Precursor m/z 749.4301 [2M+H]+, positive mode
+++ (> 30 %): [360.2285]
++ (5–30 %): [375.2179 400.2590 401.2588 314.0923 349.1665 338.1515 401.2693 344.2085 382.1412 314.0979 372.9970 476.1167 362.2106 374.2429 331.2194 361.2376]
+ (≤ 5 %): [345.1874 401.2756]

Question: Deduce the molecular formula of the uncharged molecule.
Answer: C23H26N4O
Question: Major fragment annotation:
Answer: 375.2179 C23H27N4O+
Question: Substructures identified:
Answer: amide; primary amine; benzene ring; pyrrolidine; pyrazole
Question: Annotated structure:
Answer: c1c(Cn2nc(C)cc2C)cccc1C(=O)N1CC(N)C(c2ccccc2)C1
Question: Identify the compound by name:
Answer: (3S,4R)-1-{3-[(3,5-dimethyl-1H-pyrazol-1-yl)methyl]benzoyl}-4-phenylpyrrolidin-3-amine
Question: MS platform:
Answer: Bruker timsTOF Pro 2
Question: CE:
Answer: 40 eV
Question: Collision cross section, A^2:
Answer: 270.6
